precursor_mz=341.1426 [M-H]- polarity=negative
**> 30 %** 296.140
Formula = C18H19FN4O2
Smiles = C(C)N1C(=O)CC(CNC(=O)c2ccncc2F)C1c1cccnc1
Name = N-{[(2R,3S)-1-ethyl-5-oxo-2-(pyridin-3-yl)pyrrolidin-3-yl]methyl}-3-fluoropyridine-4-carboxamide
Instrument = Bruker timsTOF Pro 2
Collision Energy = 20 eV
Ccs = 187.6
